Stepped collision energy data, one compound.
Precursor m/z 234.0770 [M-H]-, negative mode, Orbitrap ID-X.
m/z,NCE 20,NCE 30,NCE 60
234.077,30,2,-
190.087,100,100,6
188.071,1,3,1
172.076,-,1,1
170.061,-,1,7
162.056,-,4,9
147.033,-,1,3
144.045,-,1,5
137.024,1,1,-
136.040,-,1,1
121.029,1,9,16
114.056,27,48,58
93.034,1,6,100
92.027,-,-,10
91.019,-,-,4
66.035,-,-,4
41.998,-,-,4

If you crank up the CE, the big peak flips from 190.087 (C11H12NO2-) to 93.034 (C6H5O-).
FRAGMENTS	190.087 C11H12NO2-; 121.029 C7H5O2-; 114.056 C5H8NO2-; 93.034 C6H5O-
FORMULA	C12H13NO4
NAME	1-(2-hydroxybenzoyl)pyrrolidine-2-carboxylic acid
SMILES	O=C(O)C1CCCN1C(=O)c1ccccc1O
